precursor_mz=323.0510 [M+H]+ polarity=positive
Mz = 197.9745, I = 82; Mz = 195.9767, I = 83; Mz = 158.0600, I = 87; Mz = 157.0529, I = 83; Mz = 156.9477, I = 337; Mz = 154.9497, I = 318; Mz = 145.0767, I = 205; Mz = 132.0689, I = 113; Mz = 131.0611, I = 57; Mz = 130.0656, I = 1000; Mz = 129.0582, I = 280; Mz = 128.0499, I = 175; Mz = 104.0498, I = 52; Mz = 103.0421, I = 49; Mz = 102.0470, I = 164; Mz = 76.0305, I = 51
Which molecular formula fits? C13H15BrN4O
Main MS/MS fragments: 154.9497 C6H4Br+; 76.0305 C6H4+
Detected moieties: amide, benzene ring, aryl bromide
Any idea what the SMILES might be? Cc1c(C(=O)NC(C)C)nnn1-c1cccc(Br)c1
MS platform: Bruker timsTOF Pro 2
Which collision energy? 60 eV
CCS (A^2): 169.3
